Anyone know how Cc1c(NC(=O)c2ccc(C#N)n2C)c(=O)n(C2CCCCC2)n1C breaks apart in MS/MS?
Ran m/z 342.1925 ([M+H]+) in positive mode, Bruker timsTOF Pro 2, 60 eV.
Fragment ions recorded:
78.0345 92 C5H4N+
83.0609 23 C4H7N2+
105.0455 94 C6H5N2+
126.0670 28 C5H8N3O+
133.0406 999 C7H5N2O+
CCS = 190.0
